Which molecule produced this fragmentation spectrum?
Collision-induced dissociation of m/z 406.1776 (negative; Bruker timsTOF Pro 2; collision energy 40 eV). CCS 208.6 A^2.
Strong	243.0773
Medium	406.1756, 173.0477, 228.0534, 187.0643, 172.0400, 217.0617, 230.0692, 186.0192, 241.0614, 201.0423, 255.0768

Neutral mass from [M-H]-: 406.1776 + 1.0073 = 407.1849 Da.
Only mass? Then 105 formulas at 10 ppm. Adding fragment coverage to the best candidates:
C16H25N9O2S -0.8 ppm, 100%
C23H25N3O4 +0.9 ppm, 100%
C20H26FN3O5 -1.9 ppm, 100%
Tie-break: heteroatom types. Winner C23H25N3O4 (+0.9 ppm, RDBE 13); runner-up C16H25N9O2S needs more element kinds.
Which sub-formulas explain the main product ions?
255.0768 C14H11N2O3-, loss of C9H13NO
243.0773 C13H11N2O3-, loss of C10H13NO
241.0614 C13H9N2O3-, loss of C10H15NO
217.0617 C11H9N2O3-, loss of C12H15NO
201.0423 C11H7NO3-, loss of C12H17N2O
187.0643 C11H9NO2-, loss of C12H15N2O2
186.0192 C10H4NO3-, loss of C13H20N2O
173.0477 C10H7NO2-, loss of C13H17N2O2
172.0400 C10H6NO2-, loss of C13H18N2O2
Structural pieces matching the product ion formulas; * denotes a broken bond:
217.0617 *N(*)C(=O)c1cnc2cc(OC)ccc2c1O
201.0423 *C(=O)c1cnc2cc(OC)ccc2c1O
187.0643 *C(=O)c1cnc2cc(OC)ccc2c1*
186.0192 *Oc1ccc2c(O)c(C(*)=O)cnc2c1
Best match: 3-[4-(2-ethoxyphenyl)piperazine-1-carbonyl]-7-methoxyquinolin-4-ol (C23H25N3O4), SMILES CCOc1ccccc1N1CCN(C(=O)c2cnc3cc(OC)ccc3c2O)CC1
